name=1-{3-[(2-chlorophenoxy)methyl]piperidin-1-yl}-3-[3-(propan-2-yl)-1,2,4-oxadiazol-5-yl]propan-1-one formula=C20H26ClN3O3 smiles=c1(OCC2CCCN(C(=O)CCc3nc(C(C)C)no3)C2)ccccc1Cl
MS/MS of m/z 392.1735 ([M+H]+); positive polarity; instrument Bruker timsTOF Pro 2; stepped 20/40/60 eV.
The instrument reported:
strong (above 30% of base peak)	308.106	392.175 [C20H27ClN3O3+]
medium (5-30%)	125.036	141.011 [C7H6ClO+]	167.082	226.101 [C12H17ClNO+]
weak (below 5%)	81.071 [C6H9+]	98.098 [C6H12N+]	100.040	138.092 [C8H12NO+]	152.108 [C9H14NO+]	280.111 [C15H19ClNO2+]
